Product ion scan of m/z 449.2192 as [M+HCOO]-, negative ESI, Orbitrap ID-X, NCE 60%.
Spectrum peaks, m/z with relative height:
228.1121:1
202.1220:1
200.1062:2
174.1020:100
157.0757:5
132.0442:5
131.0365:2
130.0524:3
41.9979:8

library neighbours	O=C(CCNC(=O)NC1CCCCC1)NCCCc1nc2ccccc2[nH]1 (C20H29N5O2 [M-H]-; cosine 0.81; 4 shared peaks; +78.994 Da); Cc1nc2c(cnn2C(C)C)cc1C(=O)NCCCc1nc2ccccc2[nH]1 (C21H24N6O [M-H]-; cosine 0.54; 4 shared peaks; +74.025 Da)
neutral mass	404.2212
formula	C24H28N4O2
precursor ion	C25H29N4O4-
diagnostic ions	41.9979 = cyanate
smiles	CC(C)CC(C(=O)NCCCc1nc2ccccc2[nH]1)N1Cc2ccccc2C1=O
name	N-[3-(1H-benzimidazol-2-yl)propyl]-4-methyl-2-(1-oxo-1,3-dihydro-2H-isoindol-2-yl)pentanamide
